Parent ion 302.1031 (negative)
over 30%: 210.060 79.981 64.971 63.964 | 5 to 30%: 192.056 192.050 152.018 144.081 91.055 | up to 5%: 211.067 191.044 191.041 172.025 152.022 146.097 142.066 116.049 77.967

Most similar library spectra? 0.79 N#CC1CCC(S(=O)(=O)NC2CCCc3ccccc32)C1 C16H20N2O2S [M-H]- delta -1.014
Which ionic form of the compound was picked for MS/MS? [M-H]-
State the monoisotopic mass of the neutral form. 303.1105
Based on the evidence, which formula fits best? C14H19F2NO2S
Structure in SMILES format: CC(F)(F)CCS(=O)(=O)NC1CCCc2ccccc21
Instrument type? Bruker timsTOF Pro 2
Which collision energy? 40 eV
Collision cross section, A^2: 167.4
